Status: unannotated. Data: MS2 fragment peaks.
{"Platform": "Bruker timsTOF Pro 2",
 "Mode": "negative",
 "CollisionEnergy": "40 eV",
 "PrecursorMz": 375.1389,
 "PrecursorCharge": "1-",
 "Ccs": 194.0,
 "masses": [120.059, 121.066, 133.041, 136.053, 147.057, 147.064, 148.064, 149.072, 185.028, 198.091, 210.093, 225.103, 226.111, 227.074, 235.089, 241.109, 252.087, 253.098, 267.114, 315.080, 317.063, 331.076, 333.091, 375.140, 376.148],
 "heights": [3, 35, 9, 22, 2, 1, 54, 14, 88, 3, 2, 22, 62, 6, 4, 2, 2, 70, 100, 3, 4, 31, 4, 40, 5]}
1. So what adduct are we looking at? [M-H]-
2. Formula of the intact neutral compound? C19H24N2O4S
3. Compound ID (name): N-[4-(4,5-dimethyl-2-propoxybenzenesulfonamido)phenyl]acetamide
4. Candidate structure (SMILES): CCCOc1cc(C)c(C)cc1S(=O)(=O)Nc1ccc(NC(C)=O)cc1
